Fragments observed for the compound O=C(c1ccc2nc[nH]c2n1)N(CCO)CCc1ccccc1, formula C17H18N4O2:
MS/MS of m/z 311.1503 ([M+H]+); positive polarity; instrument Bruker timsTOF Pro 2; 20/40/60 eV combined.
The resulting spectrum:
77.0396 8 C6H5+
79.0550 9 C6H7+
91.0300 2
103.0548 15 C8H7+
105.0703 96 C8H9+
118.0405 93 C6H4N3+
119.0860 3 C9H11+
145.0503 2 C7H5N4+
146.0352 11 C7H4N3O+
148.1127 100 C10H14N+
164.0458 9
189.0777 12 C9H9N4O+
293.1406 37 C17H17N4O+
311.1512 20 C17H19N4O2+
Collision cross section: 168.6
